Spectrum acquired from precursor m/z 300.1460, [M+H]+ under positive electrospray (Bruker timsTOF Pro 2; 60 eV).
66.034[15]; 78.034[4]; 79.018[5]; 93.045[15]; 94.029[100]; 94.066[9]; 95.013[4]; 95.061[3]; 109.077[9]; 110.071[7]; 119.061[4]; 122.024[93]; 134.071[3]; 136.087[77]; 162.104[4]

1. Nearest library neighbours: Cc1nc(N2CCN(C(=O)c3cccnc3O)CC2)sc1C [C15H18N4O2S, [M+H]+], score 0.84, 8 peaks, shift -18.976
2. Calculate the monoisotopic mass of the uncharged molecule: 299.1382
3. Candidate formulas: C15H17N5O2 (+1.7 ppm), C11H22FNO7 (+2.3 ppm), C14H21NO6 (+6.1 ppm), C12H21N5O2S (-9.6 ppm); 26 CHNOPSFCl formulas within 10 ppm
4. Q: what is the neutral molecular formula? C15H17N5O2
5. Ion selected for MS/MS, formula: C15H18N5O2+
6. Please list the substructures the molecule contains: amide; pyridine; piperazine; pyrimidine
7. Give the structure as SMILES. Cc1ccnc(N2CCN(C(=O)c3ccc(=O)[nH]c3)CC2)n1
